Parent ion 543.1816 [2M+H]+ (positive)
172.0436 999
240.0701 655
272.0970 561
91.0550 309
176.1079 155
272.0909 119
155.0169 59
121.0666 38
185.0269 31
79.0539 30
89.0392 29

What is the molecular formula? C12H17NO4S. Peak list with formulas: 240.0701 C11H14NO3S+; 172.0436 C7H10NO2S+; 91.0550 C7H7+. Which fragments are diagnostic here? 91.0550 = benzyl/tropylium. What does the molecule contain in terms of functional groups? methoxy; sulfonamide; benzene ring. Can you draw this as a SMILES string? O=S(=O)(NC1CCOC1)c1cccc(COC)c1. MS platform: Bruker timsTOF Pro 2. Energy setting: 20/40/60 eV combined. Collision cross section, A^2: 212.5.
